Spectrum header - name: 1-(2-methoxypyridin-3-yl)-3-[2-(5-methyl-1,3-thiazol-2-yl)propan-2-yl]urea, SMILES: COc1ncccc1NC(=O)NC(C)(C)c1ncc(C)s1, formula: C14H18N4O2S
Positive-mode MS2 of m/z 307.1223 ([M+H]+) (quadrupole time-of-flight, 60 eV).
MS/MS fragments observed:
73.0106: I = 69, 75.0063: I = 5, 82.0526: I = 3, 85.0105: I = 4, 100.0216: I = 32, 102.0176: I = 2, 110.0475: I = 13, 112.0219: I = 14, 124.0215: I = 2, 136.0274: I = 3, 140.0534: I = 100, 142.0493: I = 6
Collision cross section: 169.2
